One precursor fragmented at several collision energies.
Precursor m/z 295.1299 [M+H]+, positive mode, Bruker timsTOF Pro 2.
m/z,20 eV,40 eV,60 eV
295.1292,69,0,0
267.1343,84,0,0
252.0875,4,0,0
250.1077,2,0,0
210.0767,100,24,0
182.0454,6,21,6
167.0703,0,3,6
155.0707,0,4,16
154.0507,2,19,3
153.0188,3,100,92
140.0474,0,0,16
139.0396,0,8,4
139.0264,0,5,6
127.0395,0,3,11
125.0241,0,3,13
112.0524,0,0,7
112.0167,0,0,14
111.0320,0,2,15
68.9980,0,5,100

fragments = 267.1343 C13H19N2O4+; 210.0767 C10H12NO4+; 182.0454 C8H8NO4+; 154.0507 C7H8NO3+; 153.0188 C7H5O4+; 127.0395 C6H7O3+; 125.0241 C6H5O3+; 111.0320 C5H5NO2+
formula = C14H18N2O5
smiles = CCC1C(=O)NCCCN1C(=O)c1cc(=O)c(OC)co1
